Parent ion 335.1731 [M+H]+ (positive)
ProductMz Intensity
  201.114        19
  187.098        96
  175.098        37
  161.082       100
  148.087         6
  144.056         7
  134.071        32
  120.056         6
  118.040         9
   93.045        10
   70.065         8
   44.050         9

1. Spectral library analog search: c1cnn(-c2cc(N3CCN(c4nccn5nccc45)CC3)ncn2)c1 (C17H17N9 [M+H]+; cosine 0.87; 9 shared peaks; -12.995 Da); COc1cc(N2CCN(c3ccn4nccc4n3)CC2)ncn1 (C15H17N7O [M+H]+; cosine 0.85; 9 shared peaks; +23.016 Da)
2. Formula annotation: C17H18N8
3. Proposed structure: Cc1cc(N2CCN(c3ncnc4cc[nH]c34)CC2)n2nccc2n1
4. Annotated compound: 1-{5-methylpyrazolo[1,5-a]pyrimidin-7-yl}-4-{5H-pyrrolo[3,2-d]pyrimidin-4-yl}piperazine
5. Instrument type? Orbitrap ID-X
6. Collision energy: NCE 60
